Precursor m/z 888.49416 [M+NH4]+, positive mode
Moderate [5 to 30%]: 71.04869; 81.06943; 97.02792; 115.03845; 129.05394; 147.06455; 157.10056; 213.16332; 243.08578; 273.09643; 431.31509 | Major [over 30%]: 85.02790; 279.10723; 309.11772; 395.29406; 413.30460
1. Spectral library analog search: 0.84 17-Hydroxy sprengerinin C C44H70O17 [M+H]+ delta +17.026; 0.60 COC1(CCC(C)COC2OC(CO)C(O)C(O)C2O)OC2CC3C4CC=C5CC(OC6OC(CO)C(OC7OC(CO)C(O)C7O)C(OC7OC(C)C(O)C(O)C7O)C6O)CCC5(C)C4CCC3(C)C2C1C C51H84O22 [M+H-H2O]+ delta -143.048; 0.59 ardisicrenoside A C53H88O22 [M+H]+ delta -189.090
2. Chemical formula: C44H70O17
3. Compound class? Lipids and lipid-like molecules > Steroids and steroid derivatives
4. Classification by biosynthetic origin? Terpenoids > Steroids
5. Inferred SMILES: CC1CCC2(OC1)OC1CC3C4CC=C5CC(OC6OC(CO)C(OC7OC(CO)C(O)C7O)C(O)C6OC6OC(C)C(O)C(O)C6O)CCC5(C)C4CCC3(C)C1(O)C2C
6. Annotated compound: PolyphyllinH
7. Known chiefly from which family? Melanthiaceae
8. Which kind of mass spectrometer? Orbitrap ID-X
9. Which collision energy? merged NCE 15/20/60
